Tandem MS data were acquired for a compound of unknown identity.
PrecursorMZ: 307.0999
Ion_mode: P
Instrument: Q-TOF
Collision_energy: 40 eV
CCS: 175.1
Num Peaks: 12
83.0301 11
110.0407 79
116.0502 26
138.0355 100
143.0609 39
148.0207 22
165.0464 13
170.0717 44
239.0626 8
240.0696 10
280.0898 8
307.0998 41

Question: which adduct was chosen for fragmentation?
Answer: [M+H]+
Question: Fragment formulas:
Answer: 240.0696 C14H9FN2O+, 239.0626 C14H8FN2O+, 165.0464 C8H6FN2O+, 148.0207 C8H3FNO+, 143.0609 C9H7N2+
Question: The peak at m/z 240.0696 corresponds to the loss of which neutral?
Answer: C3H3N2
Question: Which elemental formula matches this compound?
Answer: C17H11FN4O
Question: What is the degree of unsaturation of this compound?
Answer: 14
Question: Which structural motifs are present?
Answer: benzene ring; pyrazole; pyrimidine; aryl fluoride
Question: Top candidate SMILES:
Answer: Fc1ccc2ncnc(Oc3ccc(-n4cccn4)cc3)c2c1
